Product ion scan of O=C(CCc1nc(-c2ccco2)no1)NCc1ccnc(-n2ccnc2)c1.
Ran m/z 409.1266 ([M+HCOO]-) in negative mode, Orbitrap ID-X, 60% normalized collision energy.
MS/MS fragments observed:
mz = np.array([41.9981, 44.9977, 66.0344, 67.0297, 70.0294, 82.0293, 94.0293, 98.0243, 135.0559, 144.0562, 158.0718, 188.0460, 199.0618])
intensity = np.array([100, 25, 3, 35, 17, 3, 7, 81, 12, 84, 4, 3, 3])
ion = ["CNO-", "", "C4H4N-", "C3H3N2-", "C3H4NO-", "C4H4NO-", "", "", "C7H7N2O-", "C8H6N3-", "C9H8N3-", "C9H6N3O2-", ""]
